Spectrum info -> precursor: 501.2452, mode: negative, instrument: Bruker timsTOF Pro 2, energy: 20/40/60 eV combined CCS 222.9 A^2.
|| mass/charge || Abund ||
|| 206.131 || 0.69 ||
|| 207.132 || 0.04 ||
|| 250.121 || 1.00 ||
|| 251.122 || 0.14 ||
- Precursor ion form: [2M-H]-
- Formula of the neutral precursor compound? C12H17N3O3
- Assign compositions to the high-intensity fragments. 250.121 C12H16N3O3-; 206.131 C11H16N3O-
- Structure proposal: O=C(Cn1cc(C(=O)O)cn1)NC1CCCCC1
